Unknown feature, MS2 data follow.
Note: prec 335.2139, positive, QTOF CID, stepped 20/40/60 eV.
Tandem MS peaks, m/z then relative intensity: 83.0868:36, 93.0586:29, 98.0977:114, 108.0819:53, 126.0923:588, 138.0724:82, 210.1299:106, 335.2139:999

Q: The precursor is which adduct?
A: [M+H]+
Q: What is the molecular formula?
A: C19H27FN2O2
Q: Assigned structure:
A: CC1CC(C(=O)N2CC(c3cccc(F)c3)OCC2(C)C)CCN1
